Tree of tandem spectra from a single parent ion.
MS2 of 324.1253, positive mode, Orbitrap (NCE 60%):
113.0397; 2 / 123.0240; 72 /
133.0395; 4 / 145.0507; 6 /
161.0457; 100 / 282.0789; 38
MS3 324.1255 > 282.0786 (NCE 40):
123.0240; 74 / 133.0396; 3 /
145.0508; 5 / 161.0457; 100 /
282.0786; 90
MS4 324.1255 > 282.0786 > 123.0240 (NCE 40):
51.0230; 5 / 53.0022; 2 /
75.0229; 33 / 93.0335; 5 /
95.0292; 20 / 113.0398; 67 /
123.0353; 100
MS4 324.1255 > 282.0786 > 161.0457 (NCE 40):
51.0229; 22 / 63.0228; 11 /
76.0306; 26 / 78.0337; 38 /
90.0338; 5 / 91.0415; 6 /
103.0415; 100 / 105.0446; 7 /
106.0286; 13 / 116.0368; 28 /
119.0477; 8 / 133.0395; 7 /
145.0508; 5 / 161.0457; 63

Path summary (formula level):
C17H15FN5O+ -(C3H6)-> C14H9FN5O+
Question: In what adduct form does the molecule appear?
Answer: [M+H]+
Question: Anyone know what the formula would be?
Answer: C17H14FN5O
Question: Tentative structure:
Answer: CC(C)n1nnc2ccc(-c3noc(-c4ccc(F)cc4)n3)cc21
Question: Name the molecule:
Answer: 6-[5-(4-FLUOROPHENYL)-1,2,4-OXADIAZOL-3-YL]-1-(PROPAN-2-YL)-1H-1,2,3-BENZOTRIAZOLE
